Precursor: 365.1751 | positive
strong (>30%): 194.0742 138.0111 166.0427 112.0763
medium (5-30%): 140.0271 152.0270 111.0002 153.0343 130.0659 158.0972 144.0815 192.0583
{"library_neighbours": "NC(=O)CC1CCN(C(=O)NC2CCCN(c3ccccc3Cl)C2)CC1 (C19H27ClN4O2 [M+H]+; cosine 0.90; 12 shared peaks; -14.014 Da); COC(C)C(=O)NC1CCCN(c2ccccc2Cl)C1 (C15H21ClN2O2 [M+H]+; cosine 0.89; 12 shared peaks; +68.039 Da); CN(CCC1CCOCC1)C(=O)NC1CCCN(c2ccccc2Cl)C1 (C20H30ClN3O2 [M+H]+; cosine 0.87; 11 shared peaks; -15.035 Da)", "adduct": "[M+H]+", "neutral_mass": "364.1666", "candidate_formulas": "C11H27F2N4O5P (-2.4 ppm), C18H25ClN4O2 (+3.3 ppm), C14H27F3O7 (-8.4 ppm); 69 CHNOPSFCl formulas within 10 ppm", "formula": "C18H25ClN4O2", "rdbe": "8", "smiles": "C1C(NC(=O)NCCNC(=O)C2CC2)CCCN1c1ccccc1Cl", "instrument": "Bruker timsTOF Pro 2", "collision_energy": "60 eV", "ccs": "187.7"}
